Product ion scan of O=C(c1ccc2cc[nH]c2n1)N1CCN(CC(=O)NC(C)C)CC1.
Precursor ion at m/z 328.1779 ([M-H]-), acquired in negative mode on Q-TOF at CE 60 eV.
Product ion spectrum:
[115.030:9]|[116.037:26]|[117.046:100]|[130.053:12]|[142.041:2]|[143.061:5]|[171.044:4]|[172.052:7]|[186.067:2]|[229.110:11]
Ion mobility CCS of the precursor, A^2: 187.8
